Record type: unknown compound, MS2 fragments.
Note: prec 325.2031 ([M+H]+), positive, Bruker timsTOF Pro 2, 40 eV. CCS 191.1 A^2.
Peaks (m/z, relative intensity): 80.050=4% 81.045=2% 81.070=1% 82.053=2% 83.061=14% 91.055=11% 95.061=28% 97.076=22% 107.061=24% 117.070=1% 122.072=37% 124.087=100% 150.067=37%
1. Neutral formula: C19H24N4O
2. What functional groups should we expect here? urea, benzene ring, pyrimidine
3. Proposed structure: Cc1nccc(CNC(=O)NC2CCC(c3ccccc3)CC2)n1
4. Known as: 3-[(2-methylpyrimidin-4-yl)methyl]-1-(4-phenylcyclohexyl)urea
